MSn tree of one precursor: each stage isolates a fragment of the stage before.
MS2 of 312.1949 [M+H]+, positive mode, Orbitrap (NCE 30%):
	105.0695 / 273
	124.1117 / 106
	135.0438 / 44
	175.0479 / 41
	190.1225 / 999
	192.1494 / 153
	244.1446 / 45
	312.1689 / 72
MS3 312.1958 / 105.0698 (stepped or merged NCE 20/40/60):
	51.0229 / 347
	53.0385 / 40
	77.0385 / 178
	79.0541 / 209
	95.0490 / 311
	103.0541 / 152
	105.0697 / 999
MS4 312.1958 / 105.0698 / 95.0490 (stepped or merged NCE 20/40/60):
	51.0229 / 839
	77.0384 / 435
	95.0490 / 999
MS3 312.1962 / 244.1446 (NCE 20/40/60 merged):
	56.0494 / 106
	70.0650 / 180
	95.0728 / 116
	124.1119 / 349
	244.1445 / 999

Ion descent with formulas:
C20H26NO2+, minus C12H17NO2 gives C8H9+
Neutral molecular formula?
C20H25NO2
Structure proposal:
c1ccc(CCNC(=O)CCCOc2ccc(C)cc2C)cc1
Name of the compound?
4-(2,4-dimethylphenoxy)-N-(2-phenylethyl)butanamide
